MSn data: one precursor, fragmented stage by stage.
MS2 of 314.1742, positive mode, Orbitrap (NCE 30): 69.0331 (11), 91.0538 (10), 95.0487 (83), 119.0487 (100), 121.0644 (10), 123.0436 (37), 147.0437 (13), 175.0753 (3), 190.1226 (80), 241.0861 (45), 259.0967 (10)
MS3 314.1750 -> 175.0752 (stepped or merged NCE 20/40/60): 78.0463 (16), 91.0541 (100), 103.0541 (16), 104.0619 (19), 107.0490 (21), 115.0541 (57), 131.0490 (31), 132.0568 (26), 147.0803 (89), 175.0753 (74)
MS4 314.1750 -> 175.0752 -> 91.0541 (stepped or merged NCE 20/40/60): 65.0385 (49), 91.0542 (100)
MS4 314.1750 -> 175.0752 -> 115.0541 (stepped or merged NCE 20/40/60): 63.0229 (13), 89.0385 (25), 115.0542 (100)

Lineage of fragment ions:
C19H24NO3+ -(C8H13NO)-> C11H11O2+ -(C4H4O2)-> C7H7+
C19H24NO3+ -(C8H13NO)-> C11H11O2+ -(C2H4O2)-> C9H7+
ADDUCT: [M+H]+
FORMULA: C19H23NO3
SMILES: COc1ccccc1OCCCC(=O)Nc1ccc(C)c(C)c1
NAME: N-(3,4-dimethylphenyl)-4-(2-methoxyphenoxy)butanamide
